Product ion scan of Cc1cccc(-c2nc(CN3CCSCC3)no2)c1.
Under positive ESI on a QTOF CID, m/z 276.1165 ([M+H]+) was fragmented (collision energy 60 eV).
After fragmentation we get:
# over 30%
116.053, 88.022
# 5 to 30%
91.055
# up to 5%
87.027
